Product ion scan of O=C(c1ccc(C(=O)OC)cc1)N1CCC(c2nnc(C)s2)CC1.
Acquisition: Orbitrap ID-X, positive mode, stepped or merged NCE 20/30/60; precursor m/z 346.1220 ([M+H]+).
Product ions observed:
95.0488/0.02 103.0175/0.11 111.0437/0.03 119.0853/0.02 120.0203/0.02 135.0438/0.17 153.0544/0.05 163.0388/1.00 182.0746/0.03 277.0499/0.04 346.1220/0.40.
